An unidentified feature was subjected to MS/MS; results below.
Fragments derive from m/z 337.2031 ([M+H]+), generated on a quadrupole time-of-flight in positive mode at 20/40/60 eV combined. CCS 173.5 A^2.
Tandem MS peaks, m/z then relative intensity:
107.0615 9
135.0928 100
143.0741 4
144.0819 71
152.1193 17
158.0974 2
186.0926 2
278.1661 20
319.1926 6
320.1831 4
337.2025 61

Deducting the [M+H]+ adduct from the precursor gives 337.2031 - 1.0073 = 336.1958 Da.
Elemental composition C20H24N4O (+2.4 ppm, RDBE 11), picked from 25 formulas within 10 ppm.
Which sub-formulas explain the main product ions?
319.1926 C20H23N4+, loss of water (H2O)
152.1193 C8H14N3+, loss of C12H11NO
144.0819 C10H10N+, loss of C10H15N3O
135.0928 C8H11N2+, loss of C12H14N2O
107.0615 C6H7N2+, loss of C14H18N2O
Annotation: Cn1cc(CCC(=O)NCc2[nH]nc3c2CCCC3)c2ccccc21, C20H24N4O
